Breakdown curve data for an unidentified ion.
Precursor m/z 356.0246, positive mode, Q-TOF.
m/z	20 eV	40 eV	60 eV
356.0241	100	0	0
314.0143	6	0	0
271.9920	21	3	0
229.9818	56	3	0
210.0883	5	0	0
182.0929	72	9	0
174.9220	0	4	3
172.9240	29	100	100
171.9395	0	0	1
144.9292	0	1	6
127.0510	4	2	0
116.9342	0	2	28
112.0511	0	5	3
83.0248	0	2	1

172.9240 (C5H2BrO2+) becomes the base peak at high energy, while 356.0241 (C13H15BrN3O4+) holds that role at low energy.
Determine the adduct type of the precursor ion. [M+H]+
Major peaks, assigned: 271.9920 C10H11BrNO3+; 229.9818 C8H9BrNO2+; 182.0929 C8H12N3O2+; 172.9240 C5H2BrO2+; 116.9342 C3H2Br+
Formula: C13H14BrN3O4
Compound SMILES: Cc1nnc(C2CN(C(=O)c3ccc(Br)o3)CC(C)O2)o1
Exam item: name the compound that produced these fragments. (2R,6R)-4-(5-bromofuran-2-carbonyl)-2-methyl-6-(5-methyl-1,3,4-oxadiazol-2-yl)morpholine
